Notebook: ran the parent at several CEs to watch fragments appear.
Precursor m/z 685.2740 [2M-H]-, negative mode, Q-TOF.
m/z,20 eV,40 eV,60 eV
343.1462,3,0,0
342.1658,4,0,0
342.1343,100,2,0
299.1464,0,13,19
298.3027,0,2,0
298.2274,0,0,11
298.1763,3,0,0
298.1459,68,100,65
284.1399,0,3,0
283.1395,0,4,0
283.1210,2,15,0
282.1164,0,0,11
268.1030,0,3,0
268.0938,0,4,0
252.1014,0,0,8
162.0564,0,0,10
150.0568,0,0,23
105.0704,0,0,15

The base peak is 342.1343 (C19H20NO5-) when the collision energy is low and 298.1459 (C18H20NO3-) when it is high.
FRAGMENTS	342.1343 C19H20NO5-, 298.1459 C18H20NO3-, 282.1164 C17H16NO3-, 162.0564 C9H8NO2-, 150.0568 C8H8NO2-, 105.0704 C8H9-
FORMULA	C19H21NO5
SMILES	Cc1cc(C)ccc1C(=O)NC(C(=O)O)c1ccc(OC)cc1OC
NAME	2-(2,4-dimethoxyphenyl)-2-[(2,4-dimethylphenyl)formamido]acetic acid
